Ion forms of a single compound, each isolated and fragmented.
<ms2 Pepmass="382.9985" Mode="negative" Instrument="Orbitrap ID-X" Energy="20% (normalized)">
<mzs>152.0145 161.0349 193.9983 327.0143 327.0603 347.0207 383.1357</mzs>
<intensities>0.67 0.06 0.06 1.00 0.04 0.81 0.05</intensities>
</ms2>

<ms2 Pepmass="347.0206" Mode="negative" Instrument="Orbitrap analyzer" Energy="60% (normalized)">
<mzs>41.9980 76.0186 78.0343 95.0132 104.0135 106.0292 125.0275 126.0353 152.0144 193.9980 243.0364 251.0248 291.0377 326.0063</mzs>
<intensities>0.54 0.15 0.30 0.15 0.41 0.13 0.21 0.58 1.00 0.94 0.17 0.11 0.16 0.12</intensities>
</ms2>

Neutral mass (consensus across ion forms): 348.0291 from 382.9985 as [M+Cl]-; 348.0279 from 347.0206 as [M-H]-
Write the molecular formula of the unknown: C14H9ClF4N2O2
Which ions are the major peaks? from the [M+Cl]- precursor, 347.0207 C14H8ClF4N2O2-, 327.0143 C14H7ClF3N2O2-, 193.9983 C7H4ClF3N-
Structure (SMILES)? c1(NC(=O)Nc2ccc(Cl)c(C(F)(F)F)c2)ccc(O)cc1F
